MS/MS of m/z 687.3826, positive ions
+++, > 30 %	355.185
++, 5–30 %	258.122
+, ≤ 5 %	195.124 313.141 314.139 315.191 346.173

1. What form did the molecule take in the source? [2M+Na]+
2. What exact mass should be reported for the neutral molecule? 332.1961
3. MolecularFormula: C16H24N6O2
4. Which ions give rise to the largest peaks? 355.185 C16H24N6NaO2+; 258.122 C12H17N3NaO2+
5. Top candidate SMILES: CC(C)Oc1cc(N2CCCC(O)(Cc3nncn3C)C2)ncn1
6. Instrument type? Bruker timsTOF Pro 2
7. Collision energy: 40 eV
8. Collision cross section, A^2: 254.6
